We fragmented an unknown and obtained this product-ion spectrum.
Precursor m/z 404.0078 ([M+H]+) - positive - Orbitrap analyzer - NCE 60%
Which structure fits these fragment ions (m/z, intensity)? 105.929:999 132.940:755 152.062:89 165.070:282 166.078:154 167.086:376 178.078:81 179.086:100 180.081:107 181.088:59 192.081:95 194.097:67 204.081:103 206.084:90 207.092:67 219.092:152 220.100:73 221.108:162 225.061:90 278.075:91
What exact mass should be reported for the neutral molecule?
402.9990
Formula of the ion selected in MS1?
C17H15BrN3O2S+
Propose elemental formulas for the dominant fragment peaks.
278.075 C16H12N3S+, 219.092 C15H11N2+, 167.086 C13H11+, 166.078 C13H10+, 165.070 C13H9+
Looking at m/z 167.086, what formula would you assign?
C13H11+
Determine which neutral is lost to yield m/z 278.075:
CH3BrO2
Determine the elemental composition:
C17H14BrN3O2S
Unsaturation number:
12
What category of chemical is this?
Azoles / Triazoles
Detected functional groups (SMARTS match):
carboxylic acid; thioether; benzene ring; aryl bromide
Annotated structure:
O=C(O)CSc1nnc(Br)n1-c1ccc(C2CC2)c2ccccc12
Identify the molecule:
Lesinurad
